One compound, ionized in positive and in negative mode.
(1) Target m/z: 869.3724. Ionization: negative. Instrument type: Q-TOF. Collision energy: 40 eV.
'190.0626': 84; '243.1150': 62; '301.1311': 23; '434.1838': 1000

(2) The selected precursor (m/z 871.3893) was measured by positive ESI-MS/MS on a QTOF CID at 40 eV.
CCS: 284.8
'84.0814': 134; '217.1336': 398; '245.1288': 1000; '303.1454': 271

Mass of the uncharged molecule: 435.1898 from 869.3724 as [2M-H]-; 435.1910 from 871.3893 as [2M+H]+.
FORMULA: C23H25N5O4
FRAGMENTS: from the [2M+H]+ precursor, 303.1454 C15H19N4O3+; 245.1288 C14H17N2O2+; 217.1336 C13H17N2O+; 84.0814 C5H10N+
SMILES: c1(NC(=O)C2(NC(=O)NCc3ccccc3)CCCC2)ccc2[nH]nc(C(=O)OC)c2c1
